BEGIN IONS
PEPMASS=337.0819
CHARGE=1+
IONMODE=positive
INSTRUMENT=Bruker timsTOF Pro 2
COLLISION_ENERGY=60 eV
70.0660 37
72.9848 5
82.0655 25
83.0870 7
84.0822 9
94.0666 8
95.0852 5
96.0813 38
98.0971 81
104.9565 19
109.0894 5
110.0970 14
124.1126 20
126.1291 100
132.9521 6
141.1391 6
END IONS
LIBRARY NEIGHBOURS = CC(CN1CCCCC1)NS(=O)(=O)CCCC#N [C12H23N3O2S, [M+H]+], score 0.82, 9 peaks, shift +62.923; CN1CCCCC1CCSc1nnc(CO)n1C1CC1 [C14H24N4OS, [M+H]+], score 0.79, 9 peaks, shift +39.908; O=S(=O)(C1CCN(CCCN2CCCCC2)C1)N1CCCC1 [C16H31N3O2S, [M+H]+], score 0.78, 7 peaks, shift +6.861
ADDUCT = [M+H]+
FORMULA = C13H21ClN2O2S2
SMILES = CC(C1CCN(C)CC1)N(C)S(=O)(=O)c1ccc(Cl)s1
